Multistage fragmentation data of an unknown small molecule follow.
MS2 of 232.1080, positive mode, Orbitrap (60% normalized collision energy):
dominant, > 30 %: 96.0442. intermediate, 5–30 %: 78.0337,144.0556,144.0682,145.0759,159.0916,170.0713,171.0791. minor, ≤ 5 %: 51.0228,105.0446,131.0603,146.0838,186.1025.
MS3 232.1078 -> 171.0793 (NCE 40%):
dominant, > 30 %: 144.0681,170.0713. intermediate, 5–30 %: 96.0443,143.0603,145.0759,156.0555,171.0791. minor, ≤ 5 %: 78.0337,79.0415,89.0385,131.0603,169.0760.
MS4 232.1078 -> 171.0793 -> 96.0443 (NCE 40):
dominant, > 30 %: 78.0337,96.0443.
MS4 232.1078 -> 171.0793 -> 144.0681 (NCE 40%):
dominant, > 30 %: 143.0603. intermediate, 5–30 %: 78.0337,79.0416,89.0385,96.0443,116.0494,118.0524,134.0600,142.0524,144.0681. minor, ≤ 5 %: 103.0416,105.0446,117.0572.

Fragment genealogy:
C12H14N3O2+ -(C2H5O2)-> C10H9N3+ -(CHN)-> C9H8N2+
Question: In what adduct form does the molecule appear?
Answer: [M+H]+
Question: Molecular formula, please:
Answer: C12H13N3O2
Question: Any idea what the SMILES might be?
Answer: CC(C)c1cc(C(=O)O)nn1-c1ccccn1
